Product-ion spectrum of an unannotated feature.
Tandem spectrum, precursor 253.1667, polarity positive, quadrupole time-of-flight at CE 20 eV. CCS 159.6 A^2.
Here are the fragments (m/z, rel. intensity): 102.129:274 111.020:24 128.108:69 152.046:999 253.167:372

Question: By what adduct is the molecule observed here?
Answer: [M+H]+
Question: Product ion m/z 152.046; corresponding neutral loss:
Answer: C6H15N
Question: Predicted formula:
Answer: C12H20N4O2
Question: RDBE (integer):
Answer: 5
Question: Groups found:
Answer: methoxy, urea, pyrimidine
Question: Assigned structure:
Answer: CCN(CC(C)C)C(=O)Nc1cc(OC)ncn1
